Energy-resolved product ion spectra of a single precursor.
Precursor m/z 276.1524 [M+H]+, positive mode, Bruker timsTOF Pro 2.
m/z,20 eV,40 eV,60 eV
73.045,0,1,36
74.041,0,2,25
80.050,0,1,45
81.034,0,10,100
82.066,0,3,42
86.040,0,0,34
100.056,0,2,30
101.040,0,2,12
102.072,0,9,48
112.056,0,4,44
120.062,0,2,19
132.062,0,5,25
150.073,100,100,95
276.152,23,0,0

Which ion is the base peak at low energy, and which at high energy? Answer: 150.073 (C6H10F2NO+) and 81.034 (C5H5O+), respectively.
Main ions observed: 150.073 C6H10F2NO+; 132.062 C6H8F2N+; 120.062 C5H8F2N+; 112.056 C6H7FN+; 102.072 C5H9FN+; 101.040 C5H6FO+; 100.056 C5H7FN+; 86.040 C4H5FN+
So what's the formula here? C12H19F2N3O2
Inferred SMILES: CCN(CCC#N)C(=O)CN1CC(F)(F)CC1CO
Putative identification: N-(2-cyanoethyl)-2-[4,4-difluoro-2-(hydroxymethyl)pyrrolidin-1-yl]-N-ethylacetamide
